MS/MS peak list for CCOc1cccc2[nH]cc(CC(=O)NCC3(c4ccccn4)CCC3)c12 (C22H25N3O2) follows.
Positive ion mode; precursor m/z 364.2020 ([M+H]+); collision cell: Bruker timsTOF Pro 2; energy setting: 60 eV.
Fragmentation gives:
77.0391 5 [C6H5+]
80.0497 3 [C5H6N+]
91.0543 4
103.0547 13 [C8H7+]
117.0575 32 [C8H7N+]
118.0654 39 [C8H8N+]
127.0548 2 [C10H7+]
128.0496 4 [C9H6N+]
128.0624 5 [C10H8+]
129.0698 10 [C10H9+]
130.0655 74 [C9H8N+]
131.0731 86 [C9H9N+]
144.0814 13 [C10H10N+]
145.0523 3 [C9H7NO+]
146.0602 11 [C9H8NO+]
146.0967 100 [C10H12N+]
156.0810 6 [C11H10N+]
159.0683 15 [C10H9NO+]
174.0551 3 [C10H8NO2+]
174.0917 23 [C11H12NO+]
